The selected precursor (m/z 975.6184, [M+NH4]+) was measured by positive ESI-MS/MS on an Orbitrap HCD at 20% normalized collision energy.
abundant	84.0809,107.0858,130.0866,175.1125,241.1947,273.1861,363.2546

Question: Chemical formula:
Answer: C53H83NO14
Question: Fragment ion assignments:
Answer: 84.0809 C5H10N+
Question: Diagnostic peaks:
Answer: 84.0809 = tetrahydropyridinium (piperidine type)
Question: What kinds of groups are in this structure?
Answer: lactone, lactam, ketone, alcohol, methoxy, piperidine
Question: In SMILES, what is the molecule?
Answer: C1CC(OCCO)C(OC)CC1CC(C)C1CC(=O)C(C)C=C(C)C(O)C(OC)C(=O)C(C)CC(C)C=CC=CC=C(C)C(OC)CC2CCC(C)C(O)(O2)C(=O)C(=O)N2CCCCC2C(=O)O1
Question: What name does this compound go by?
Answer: 001, RAD
